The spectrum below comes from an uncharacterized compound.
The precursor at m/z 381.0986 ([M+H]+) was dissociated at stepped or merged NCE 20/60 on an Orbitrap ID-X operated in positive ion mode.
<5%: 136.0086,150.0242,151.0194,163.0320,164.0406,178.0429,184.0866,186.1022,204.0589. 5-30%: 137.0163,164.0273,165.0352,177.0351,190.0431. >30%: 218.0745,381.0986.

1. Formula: C17H15F3N4OS
2. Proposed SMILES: FC(F)(F)c1cccc(OCC2CCN(c3nc4cnccc4s3)C2)n1
3. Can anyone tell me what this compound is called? 2-[(1-{[1,3]thiazolo[4,5-c]pyridin-2-yl}pyrrolidin-3-yl)methoxy]-6-(trifluoromethyl)pyridine
